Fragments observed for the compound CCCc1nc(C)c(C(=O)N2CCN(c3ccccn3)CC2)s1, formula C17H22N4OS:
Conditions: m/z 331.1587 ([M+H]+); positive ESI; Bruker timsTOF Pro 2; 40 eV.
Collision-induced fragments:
intense, 30-100%: 168.049,140.054 | moderate, 5-30%: 70.995,170.046 | faint, 0-5%: 139.991,109.077,179.119
Collision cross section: 179.0
